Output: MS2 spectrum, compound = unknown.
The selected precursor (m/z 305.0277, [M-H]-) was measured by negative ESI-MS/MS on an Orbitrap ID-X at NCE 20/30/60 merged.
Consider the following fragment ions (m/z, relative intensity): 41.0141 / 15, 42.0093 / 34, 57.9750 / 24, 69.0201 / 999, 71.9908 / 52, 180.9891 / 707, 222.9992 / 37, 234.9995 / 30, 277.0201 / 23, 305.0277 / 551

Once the [M-H]- adduct is accounted for, M = 305.0277 + 1.0073 = 306.0350 Da.
Got 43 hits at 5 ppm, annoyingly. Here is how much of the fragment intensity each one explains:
C9H12FN4O3PS -0.7 ppm, 100%
C10H12ClFN4O2S -1.2 ppm, 100%
C6H10F4N6S2 +1.7 ppm, 98%
C11H10N6OS2 -2.5 ppm, 100%
C11H10N6OS2 and C9H12FN4O3PS explain the fragments about equally well. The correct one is C11H10N6OS2 (-2.5 ppm, RDBE 10).
Observed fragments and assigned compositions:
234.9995 C10H7N2OS2-, loss of CH2N4
222.9992 C9H7N2OS2-, loss of C2H2N4
180.9891 C7H5N2S2-, loss of C4H4N4O
69.0201 CHN4-, loss of C10H8N2OS2
Interpreted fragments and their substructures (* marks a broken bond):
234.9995 *CCC(=O)Nc1nc(-c2cccs2)cs1
222.9992 *CC(=O)Nc1nc(-c2cccs2)cs1
180.9891 *Nc1nc(-c2cccs2)cs1
69.0201 *n1cnnn1
All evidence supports C11H10N6OS2 with the connectivity O=C(CCn1cnnn1)Nc1nc(-c2cccs2)cs1.
